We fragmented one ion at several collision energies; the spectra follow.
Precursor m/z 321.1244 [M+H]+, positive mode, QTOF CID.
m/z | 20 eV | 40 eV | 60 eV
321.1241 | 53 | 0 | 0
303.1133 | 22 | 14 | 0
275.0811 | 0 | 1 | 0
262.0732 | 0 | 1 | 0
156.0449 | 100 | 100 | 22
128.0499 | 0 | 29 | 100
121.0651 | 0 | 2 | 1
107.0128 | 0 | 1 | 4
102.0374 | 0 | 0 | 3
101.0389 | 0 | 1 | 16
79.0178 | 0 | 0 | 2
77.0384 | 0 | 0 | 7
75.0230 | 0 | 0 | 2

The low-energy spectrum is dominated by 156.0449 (C10H6NO+), the high-energy spectrum by 128.0499 (C9H6N+).
Molecular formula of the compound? C19H16N2O3. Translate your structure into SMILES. c1ccc2cccc(C(=O)Nc3ccc4c(c3)OCCCO4)c2n1.
